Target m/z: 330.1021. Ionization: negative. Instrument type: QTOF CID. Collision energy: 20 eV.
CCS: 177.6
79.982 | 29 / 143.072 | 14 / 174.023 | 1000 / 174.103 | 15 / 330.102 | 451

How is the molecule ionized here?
[M-H]-
Determine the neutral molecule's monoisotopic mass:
331.1090
Formulas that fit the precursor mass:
C12H15F2N5O4 (+0.5 ppm), C14H21NO6S (+1.3 ppm), C16H18N3O3P (+2.4 ppm), C9H22ClN5O4S (+3.8 ppm), C9H15FN9O2P (+7.1 ppm); 59 CHNOPSFCl formulas within 10 ppm
Suggest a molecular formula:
C14H21NO6S
Which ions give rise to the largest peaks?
174.023 C6H8NO3S-
Functional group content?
carboxylic acid, sulfonamide, furan
Best-matching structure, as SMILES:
Cc1cc(S(=O)(=O)NCC(C(=O)O)C2CCOCC2)c(C)o1
Compound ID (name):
3-(2,5-dimethylfuran-3-sulfonamido)-2-(oxan-4-yl)propanoic acid
